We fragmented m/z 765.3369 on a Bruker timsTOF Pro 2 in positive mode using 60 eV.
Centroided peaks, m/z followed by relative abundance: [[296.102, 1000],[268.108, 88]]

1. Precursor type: [2M+H]+
2. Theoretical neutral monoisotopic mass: 382.1641
3. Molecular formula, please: C20H22N4O4
4. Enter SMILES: CNC(=O)c1ccc(C(=O)Nc2ccc(C)c(C(=O)N3CCOCC3)c2)cn1
5. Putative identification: N2-methyl-N5-[4-methyl-3-(morpholine-4-carbonyl)phenyl]pyridine-2,5-dicarboxamide
